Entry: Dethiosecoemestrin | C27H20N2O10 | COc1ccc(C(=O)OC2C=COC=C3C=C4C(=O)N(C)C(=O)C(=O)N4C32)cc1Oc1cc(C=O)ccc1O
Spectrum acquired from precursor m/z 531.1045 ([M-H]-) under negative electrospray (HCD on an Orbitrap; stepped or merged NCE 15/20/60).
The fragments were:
m/e | 136.016 | 137.024 | 183.045 | 211.040 | 243.065 | 255.029 | 287.055
height | 5 | 85 | 4 | 10 | 2 | 4 | 100
assignment | C7H4O3- | C7H5O3- | C12H7O2- | C13H7O3- | C14H11O4- | C14H7O5- | C15H11O6-
